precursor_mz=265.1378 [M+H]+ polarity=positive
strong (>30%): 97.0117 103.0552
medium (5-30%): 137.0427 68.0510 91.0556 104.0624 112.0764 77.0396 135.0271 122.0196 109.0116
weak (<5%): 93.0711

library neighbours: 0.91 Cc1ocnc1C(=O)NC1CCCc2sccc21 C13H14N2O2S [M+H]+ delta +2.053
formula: C14H20N2OS
fragments: 137.0427 C8H9S+; 112.0764 C6H10NO+; 97.0117 C5H5S+; 77.0396 C6H5+; 68.0510 C4H6N+
groups: amide, secondary amine, pyrrolidine, thiophene
smiles: O=C(CC1CCNC1)N1CCCC1c1ccsc1
instrument: Bruker timsTOF Pro 2
collision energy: 60 eV
ccs: 162.2
